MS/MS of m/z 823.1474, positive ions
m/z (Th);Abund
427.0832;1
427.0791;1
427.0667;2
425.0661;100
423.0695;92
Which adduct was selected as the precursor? [2M+Na]+. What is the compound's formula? C20H21BrN2O2. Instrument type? Bruker timsTOF Pro 2. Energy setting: 20/40/60 eV combined.
